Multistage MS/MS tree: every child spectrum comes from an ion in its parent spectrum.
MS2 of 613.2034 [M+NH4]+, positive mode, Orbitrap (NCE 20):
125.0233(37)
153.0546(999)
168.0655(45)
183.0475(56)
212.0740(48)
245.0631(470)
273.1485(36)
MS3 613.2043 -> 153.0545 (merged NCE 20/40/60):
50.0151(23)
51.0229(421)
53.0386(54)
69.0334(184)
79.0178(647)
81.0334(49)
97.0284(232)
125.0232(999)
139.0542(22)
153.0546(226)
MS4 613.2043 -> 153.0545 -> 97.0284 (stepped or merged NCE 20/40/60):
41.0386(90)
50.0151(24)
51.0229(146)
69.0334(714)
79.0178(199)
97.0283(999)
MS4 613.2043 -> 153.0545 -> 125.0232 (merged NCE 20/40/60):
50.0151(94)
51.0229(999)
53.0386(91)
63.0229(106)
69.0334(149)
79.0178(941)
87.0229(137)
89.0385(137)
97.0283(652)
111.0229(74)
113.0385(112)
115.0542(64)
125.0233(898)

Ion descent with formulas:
C31H37N2O7S2+ -(C23H28N2O4S2)-> C8H9O3+ -(C3H4O)-> C5H5O2+
C31H37N2O7S2+ -(C23H28N2O4S2)-> C8H9O3+ -(C2H4)-> C6H5O3+
FORMULA: C31H33NO7S2
CLASS: Benzenoids > Benzene and substituted derivatives > Biphenyls and derivatives
SMILES: CCOC(=O)c1ccc(CN(Cc2ccc(-c3cccc(S(C)(=O)=O)c3)cc2)S(=O)(=O)c2c(C)cc(C)cc2C)o1
